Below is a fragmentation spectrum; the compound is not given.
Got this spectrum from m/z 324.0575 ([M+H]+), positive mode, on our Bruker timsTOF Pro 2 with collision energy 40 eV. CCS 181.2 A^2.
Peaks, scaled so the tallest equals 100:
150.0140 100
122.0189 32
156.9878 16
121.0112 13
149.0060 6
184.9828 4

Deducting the [M+H]+ adduct from the precursor gives 324.0575 - 1.0073 = 323.0502 Da.
Mass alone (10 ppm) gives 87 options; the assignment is C14H14ClN3O2S, error +2.2 ppm, RDBE 9.
Given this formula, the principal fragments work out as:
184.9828 C8H6ClOS+, loss of C6H9N3O
156.9878 C7H6ClS+, loss of C7H9N3O2
149.0060 C8H5OS+, loss of C6H10ClN3O
122.0189 C7H6S+, loss of C7H9ClN3O2
121.0112 C7H5S+, loss of C7H10ClN3O2
Candidate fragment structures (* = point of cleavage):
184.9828 *C(=O)C1CC1c1ccc(Cl)s1
156.9878 *C1CC1c1ccc(Cl)s1
149.0060 *C(=O)C1CC1c1ccc(*)s1
122.0189 *c1ccc(C2CC2*)s1
We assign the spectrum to (1R,2R)-2-(5-chlorothiophen-2-yl)-N-[(3-cyclopropyl-1,2,4-oxadiazol-5-yl)methyl]cyclopropane-1-carboxamide, formula C14H14ClN3O2S, SMILES c1(Cl)ccc(C2CC2C(=O)NCc2nc(C3CC3)no2)s1.
A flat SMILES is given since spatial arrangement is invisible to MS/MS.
